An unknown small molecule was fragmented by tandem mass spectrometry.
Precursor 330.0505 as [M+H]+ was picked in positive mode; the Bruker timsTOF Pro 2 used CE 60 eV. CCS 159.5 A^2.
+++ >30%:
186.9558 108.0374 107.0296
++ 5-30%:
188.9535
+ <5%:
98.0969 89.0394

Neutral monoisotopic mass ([M+H]+): 330.0505 - 1.0073 = 329.0432 Da
Allowing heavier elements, C14H17BrFNO2 fits at +1.7 ppm (RDBE 6).
Product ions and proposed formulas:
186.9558 C7H5BrF+, loss of C7H13NO2
108.0374 C7H5F+, loss of C7H13BrNO2
107.0296 C7H4F+, loss of C7H14BrNO2
Candidate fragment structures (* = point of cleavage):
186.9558 *Cc1cc(F)ccc1Br
108.0374 *Cc1cc(F)ccc1*
107.0296 *Cc1cc(F)ccc1*
Here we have rac-(2R,6R)-1-[(2-bromo-5-fluorophenyl)methyl]-6-methylpiperidine-2-carboxylic acid, C14H17BrFNO2, whose SMILES is CC1CCCC(C(=O)O)N1Cc1cc(F)ccc1Br.
The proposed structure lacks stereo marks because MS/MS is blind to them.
